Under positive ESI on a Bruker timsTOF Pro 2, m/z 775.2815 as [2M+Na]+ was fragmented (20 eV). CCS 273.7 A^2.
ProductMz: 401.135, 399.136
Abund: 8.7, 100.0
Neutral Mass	376.1457
Formula	C19H24N2O4S
